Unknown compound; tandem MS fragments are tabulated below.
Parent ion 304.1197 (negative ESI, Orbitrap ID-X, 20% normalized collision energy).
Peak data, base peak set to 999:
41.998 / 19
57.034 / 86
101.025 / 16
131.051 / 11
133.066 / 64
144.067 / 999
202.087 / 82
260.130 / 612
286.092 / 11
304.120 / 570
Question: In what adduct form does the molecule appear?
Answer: [M-H]-
Question: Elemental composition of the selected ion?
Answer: C16H18NO5-
Question: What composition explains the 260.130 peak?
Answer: C15H18NO3-
Question: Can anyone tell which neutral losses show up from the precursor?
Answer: CO2 (carbon dioxide) to 260.130
Question: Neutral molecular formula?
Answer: C16H19NO5
Question: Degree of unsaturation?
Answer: 8
Question: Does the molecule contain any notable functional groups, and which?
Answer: carboxylic acid; amide; benzene ring; morpholine
Question: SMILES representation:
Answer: O=C(O)CC1COCCN1C(=O)C1OCCc2ccccc21
